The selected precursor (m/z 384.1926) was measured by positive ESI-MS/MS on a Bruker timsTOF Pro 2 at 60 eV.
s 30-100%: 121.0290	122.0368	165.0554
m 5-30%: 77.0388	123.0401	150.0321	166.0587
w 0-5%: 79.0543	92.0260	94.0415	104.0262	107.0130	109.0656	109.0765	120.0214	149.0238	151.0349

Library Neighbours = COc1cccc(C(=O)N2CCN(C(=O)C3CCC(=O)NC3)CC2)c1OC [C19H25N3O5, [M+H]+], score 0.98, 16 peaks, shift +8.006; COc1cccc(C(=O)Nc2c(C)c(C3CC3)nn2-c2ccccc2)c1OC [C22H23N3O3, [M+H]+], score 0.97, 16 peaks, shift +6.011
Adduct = [M+H]+
Candidate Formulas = C21H25N3O4 (+2.1 ppm), C21H25F4NO (-5.0 ppm), C14H30N3O7P (+8.3 ppm); 68 CHNOPSFCl formulas within 10 ppm
Formula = C21H25N3O4
Smiles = COc1cccc(C(=O)N2CCC(C(=O)Nc3cc(C)ccn3)CC2)c1OC
